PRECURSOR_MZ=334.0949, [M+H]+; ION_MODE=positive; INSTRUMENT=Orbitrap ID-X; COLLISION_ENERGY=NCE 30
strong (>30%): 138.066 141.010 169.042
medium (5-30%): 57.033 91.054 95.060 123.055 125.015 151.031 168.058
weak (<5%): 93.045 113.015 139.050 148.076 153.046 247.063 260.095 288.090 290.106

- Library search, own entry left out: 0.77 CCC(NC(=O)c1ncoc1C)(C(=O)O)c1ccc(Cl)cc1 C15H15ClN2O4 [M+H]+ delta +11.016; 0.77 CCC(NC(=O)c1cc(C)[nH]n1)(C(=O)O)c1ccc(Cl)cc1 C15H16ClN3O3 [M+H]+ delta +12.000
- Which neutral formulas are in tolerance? C16H16ClN3O3 (-1.2 ppm), C9H15F4N5O2S (-1.9 ppm), C10H16F4N3O3P (+3.3 ppm), C17H11F4N3 (-3.9 ppm), C9H21ClFN5OS2 (+4.8 ppm); 35 CHNOPSFCl formulas within 5 ppm
- Write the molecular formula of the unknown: C16H16ClN3O3
- Calculated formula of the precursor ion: C16H17ClN3O3+
- From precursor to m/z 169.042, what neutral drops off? C7H7N3O2
- Suggested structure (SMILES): CCC(NC(=O)c1ccnc(C)n1)(C(=O)O)c1ccc(Cl)cc1
